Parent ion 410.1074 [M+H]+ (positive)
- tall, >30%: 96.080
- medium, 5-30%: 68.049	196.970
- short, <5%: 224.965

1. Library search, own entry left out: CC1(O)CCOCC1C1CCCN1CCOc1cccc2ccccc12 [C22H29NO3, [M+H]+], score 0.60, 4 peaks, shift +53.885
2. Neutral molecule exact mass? 409.1001
3. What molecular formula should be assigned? C18H24BrN3O3
4. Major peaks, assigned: 196.970 C7H6BrN2+, 96.080 C6H10N+, 68.049 C4H6N+
5. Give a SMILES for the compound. CC(C)(C)OC(=O)N1C2CCC(C2)C1C(=O)Nc1ccc(Br)cc1N
6. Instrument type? Orbitrap ID-X
7. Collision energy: 60% (normalized)
